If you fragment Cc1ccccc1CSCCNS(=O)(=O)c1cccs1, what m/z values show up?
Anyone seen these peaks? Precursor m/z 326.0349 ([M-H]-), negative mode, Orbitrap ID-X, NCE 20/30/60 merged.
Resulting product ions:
<pre>
77.9654:6
137.0425:100
161.9685:19
221.9719:3
326.0348:64
</pre>
